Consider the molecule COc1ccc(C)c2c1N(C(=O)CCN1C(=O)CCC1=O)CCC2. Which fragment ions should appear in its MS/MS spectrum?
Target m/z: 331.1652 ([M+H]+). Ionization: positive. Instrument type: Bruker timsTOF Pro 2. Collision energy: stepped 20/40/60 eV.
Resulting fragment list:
Tall (above 30% of base peak): 154.0506 / 178.1237. Medium (5-30%): 112.0401 / 126.0557 / 150.0923 / 163.1000 / 331.1665. Short (below 5%): 84.0452 / 107.0732 / 135.0686 / 162.0921.
